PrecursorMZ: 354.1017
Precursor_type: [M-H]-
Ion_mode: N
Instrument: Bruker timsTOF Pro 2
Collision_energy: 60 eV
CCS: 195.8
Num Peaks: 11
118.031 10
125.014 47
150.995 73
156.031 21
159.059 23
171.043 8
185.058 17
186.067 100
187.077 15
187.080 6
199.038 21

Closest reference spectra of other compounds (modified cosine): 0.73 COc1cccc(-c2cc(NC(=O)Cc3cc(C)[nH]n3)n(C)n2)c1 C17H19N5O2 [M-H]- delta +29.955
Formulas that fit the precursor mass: C19H18ClN3O2 (+0.6 ppm), C11H19ClF5N3O2 (+1.1 ppm), C11H22ClN5O4S (+2.5 ppm); 85 CHNOPSFCl formulas within 10 ppm
Predicted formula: C19H18ClN3O2
Precursor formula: C19H17ClN3O2-
Label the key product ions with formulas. 186.067 C10H8N3O-, 150.995 C8H4ClO-
Structural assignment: COc1cccc(-c2cc(NC(=O)Cc3ccc(Cl)cc3)n(C)n2)c1
